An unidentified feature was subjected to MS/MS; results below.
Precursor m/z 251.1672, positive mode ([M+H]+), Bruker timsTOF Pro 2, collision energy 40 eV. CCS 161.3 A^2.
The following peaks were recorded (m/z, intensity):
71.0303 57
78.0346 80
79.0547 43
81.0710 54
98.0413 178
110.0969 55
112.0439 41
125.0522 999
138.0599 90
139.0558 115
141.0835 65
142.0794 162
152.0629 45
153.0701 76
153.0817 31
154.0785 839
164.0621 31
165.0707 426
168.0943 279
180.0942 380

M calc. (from [M+H]+): 251.1672 - 1.0073 = 250.1599 Da
Q: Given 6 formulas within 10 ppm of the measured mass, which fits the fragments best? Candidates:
C13H19FN4 +2.2 ppm, 85%
C12H24ClFN2 -5.1 ppm, 27%
C8H22N6OS +9.4 ppm, 55%
Flag: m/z 125.0522 has no C8H22N6OS-derived formula; C13H19FN4 gives C6H6FN2+.
Top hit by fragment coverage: C13H19FN4 [+2.2 ppm, RDBE 6]
Diagnostic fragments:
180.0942 C9H11FN3+, loss of C4H9N
168.0943 C8H11FN3+, loss of C5H9N
154.0785 C7H9FN3+, loss of C6H11N
142.0794 C6H9FN3+, loss of C7H11N
138.0599 C7H7FN2+, loss of C6H13N2
125.0522 C6H6FN2+, loss of C7H14N2
78.0346 C5H4N+, loss of C8H16FN3
Hence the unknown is CCc1ncnc(N2CC(NC3CCC3)C2)c1F, corresponding to C13H19FN4.
